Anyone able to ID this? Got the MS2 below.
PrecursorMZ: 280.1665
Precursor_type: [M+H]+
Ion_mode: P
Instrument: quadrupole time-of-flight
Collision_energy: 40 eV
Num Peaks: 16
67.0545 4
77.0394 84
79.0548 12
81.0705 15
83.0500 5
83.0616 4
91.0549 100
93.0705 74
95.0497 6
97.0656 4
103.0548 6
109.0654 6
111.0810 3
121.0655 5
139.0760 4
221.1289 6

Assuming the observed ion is [M+H]+, M is 280.1665 - 1.0073 = 279.1592 Da.
Neutral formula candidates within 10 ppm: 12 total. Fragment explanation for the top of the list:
C11H22FN3O4 -0.8 ppm, 98%
C14H21N3O3 +3.3 ppm, 100%
C9H19F2N7O -9.6 ppm, 95%
Looks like C14H21N3O3 is the answer: fragments fit, +3.3 ppm, RDBE 6.
Fragment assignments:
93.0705 C7H9+, loss of C7H13N3O3
91.0549 C7H7+, loss of C7H15N3O3
81.0705 C6H9+, loss of C8H13N3O3
79.0548 C6H7+, loss of C8H15N3O3
77.0394 C6H5+, loss of C8H17N3O3
Thus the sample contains N-[2-(5-{6-oxaspiro[2.5]octan-1-yl}-1,2,4-oxadiazol-3-yl)propan-2-yl]acetamide (C14H21N3O3), drawn as CC(=O)NC(C)(C)c1noc(C2CC23CCOCC3)n1.
